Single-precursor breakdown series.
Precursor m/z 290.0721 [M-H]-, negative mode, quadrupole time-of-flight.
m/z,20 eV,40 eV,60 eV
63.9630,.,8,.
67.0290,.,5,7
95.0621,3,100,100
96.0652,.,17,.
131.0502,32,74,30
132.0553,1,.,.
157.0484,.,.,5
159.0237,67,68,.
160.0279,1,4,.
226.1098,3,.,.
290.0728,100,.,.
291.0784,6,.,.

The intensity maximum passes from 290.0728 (C12H12N5O2S-) at low energy to 95.0621 (C5H7N2-) at high energy.
Annotate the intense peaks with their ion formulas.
159.0237 C5H7N2O2S-, 95.0621 C5H7N2-
What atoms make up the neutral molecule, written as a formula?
C12H13N5O2S
Structure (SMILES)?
CCn1cnc(S(=O)(=O)Nc2cccc3[nH]cnc23)c1
